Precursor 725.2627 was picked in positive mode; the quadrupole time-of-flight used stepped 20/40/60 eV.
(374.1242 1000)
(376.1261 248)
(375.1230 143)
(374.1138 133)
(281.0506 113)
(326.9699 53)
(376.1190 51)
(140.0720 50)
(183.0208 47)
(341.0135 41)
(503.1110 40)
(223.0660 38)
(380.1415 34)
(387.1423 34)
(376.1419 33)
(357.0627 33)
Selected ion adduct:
[2M+Na]+
What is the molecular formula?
C17H22ClN3O3
Which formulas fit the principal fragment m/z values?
374.1242 C17H22ClN3NaO3+, 183.0208 C9H8ClO2+
Structure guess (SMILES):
C1CNC(=O)N1C1CCCN(Cc2cc3c(cc2Cl)OCCO3)C1
